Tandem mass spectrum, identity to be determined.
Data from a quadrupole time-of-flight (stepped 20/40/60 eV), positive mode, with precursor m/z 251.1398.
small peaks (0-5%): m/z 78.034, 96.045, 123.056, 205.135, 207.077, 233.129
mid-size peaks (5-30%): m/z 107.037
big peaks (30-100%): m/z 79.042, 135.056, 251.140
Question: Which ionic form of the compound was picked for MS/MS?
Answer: [M+H]+
Question: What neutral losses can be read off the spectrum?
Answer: H2O (water) to 233.129
Question: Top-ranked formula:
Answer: C13H18N2O3
Question: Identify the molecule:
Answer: 2-ethyl-2-{[(pyridin-4-yl)formamido]methyl}butanoic acid
Question: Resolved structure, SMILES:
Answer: CCC(CC)(CNC(=O)c1ccncc1)C(=O)O
